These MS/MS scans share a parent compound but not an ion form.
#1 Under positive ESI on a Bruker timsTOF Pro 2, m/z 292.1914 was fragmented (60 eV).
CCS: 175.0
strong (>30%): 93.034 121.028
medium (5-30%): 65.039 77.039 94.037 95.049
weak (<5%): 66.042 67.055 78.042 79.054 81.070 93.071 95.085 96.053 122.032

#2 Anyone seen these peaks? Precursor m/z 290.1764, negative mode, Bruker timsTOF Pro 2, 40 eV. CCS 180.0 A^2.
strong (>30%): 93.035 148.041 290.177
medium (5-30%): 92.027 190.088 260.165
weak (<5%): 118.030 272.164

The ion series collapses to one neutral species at 291.1841 from 292.1914 as [M+H]+, 291.1837 from 290.1764 as [M-H]-.
- So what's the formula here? C17H25NO3
- MS2 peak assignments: from the [M+H]+ precursor, 121.028 C7H5O2+; 95.049 C6H7O+; 93.034 C6H5O+; 77.039 C6H5+; 65.039 C5H5+
- Assigned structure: O1CCC(CC(C)(C)CNC(=O)c2cccc(O)c2)CC1
